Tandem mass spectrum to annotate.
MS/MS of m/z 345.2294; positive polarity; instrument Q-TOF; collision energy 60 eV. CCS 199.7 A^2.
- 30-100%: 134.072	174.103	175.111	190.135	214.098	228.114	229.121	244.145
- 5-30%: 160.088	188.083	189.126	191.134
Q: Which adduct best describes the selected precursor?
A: [M+H]+
Q: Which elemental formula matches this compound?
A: C19H28N4O2
Q: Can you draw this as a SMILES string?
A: [nH]1c(C(C)(C)C)nc2cc(NC(=O)CCNC(=O)C(C)(C)C)ccc12
Q: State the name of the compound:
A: N-{2-[(2-tert-butyl-1H-1,3-benzodiazol-5-yl)carbamoyl]ethyl}-2,2-dimethylpropanamide
